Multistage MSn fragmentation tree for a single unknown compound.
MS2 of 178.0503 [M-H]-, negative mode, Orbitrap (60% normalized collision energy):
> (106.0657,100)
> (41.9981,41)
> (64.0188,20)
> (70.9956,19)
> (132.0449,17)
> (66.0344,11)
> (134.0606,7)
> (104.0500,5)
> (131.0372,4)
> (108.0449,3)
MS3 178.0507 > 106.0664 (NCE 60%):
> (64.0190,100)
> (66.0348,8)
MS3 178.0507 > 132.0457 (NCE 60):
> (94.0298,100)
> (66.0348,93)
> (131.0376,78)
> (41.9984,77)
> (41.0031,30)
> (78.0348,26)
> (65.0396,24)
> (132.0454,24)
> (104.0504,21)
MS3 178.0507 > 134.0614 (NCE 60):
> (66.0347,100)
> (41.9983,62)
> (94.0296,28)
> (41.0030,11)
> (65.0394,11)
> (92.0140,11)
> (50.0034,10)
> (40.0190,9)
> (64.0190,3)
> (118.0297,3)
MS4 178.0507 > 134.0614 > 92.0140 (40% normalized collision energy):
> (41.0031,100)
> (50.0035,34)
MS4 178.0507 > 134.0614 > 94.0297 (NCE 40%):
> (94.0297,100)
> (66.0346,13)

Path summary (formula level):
C9H8NO3- -(C2O3)-> C7H8N-
C9H8NO3- -(CH2O2)-> C8H6NO-
C9H8NO3- -(CO2)-> C8H8NO- -(C3H6)-> C5H2NO-
C9H8NO3- -(CO2)-> C8H8NO- -(C3H4)-> C5H4NO-
{"formula": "C9H9NO3", "name": "6-cyclopropyl-2-oxo-1,2-dihydropyridine-4-carboxylic acid", "smiles": "O=C(O)c1cc(C2CC2)[nH]c(=O)c1"}
